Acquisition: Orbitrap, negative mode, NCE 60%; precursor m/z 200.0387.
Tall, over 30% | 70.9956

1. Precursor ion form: [M-H]-
2. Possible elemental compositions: C8H11NO3S (+0.1 ppm), C6H13F2NS2 (+1.1 ppm), C6H5F2N5O (-1.2 ppm), C9H4FN5 (+4.5 ppm), C8H9ClFN3 (-4.6 ppm)
3. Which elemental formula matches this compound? C8H11NO3S
4. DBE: 4
5. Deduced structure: COC(C)c1nc(C)c(C(=O)O)s1
